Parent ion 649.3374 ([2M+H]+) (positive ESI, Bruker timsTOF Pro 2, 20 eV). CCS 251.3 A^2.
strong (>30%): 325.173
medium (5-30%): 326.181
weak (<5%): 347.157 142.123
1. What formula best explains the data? C17H22F2N2O2
2. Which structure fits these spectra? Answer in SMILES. CC(NC(=O)NC1C2CCOC2C1(C)C)c1ccc(F)c(F)c1
